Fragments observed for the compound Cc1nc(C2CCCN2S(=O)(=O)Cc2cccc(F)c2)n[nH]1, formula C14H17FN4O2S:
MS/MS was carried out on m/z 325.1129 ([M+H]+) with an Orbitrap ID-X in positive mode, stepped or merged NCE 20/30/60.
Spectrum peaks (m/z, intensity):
109.0445  100
123.0788  8
151.0977  13
178.1027  22
192.0931  11
199.0648  30
261.1509  7
325.1126  15
